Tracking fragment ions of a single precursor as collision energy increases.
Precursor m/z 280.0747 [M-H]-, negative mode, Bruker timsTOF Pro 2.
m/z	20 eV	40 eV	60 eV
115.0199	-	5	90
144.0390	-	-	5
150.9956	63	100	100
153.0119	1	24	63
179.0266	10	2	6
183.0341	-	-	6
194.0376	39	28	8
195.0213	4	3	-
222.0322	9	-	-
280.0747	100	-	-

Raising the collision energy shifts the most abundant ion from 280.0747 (C14H15ClNO3-) to 150.9956 (C8H4ClO-).
1. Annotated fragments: 194.0376 C10H9ClNO-; 153.0119 C8H6ClO-; 150.9956 C8H4ClO-; 115.0199 C8H3O-
2. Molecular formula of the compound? C14H16ClNO3
3. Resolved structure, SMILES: CC(NC(=O)C(C)(C)O)c1cc2cc(Cl)ccc2o1
